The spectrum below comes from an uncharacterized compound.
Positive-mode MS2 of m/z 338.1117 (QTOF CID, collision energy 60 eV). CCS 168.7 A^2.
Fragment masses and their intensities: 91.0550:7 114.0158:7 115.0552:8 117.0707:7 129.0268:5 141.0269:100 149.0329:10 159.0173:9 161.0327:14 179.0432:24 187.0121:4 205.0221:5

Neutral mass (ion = [M+H]+): 338.1117 - 1.0073 = 337.1044 Da.
Mass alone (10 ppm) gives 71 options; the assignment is C16H14F3N3O2, error +1.8 ppm, RDBE 10.
Assigned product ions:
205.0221 C7H4F3N2O2+, loss of C9H11N
179.0432 C6H6F3N2O+, loss of C10H9NO
161.0327 C6H4F3N2+, loss of C10H11NO2
159.0173 C6H2F3N2+, loss of C10H13NO2
149.0329 C5H4F3N2+, loss of C11H11NO2
Confirmed: O=C(Nc1cc(C(F)(F)F)c[nH]c1=O)NC1CC1c1ccccc1 (C16H14F3N3O2).
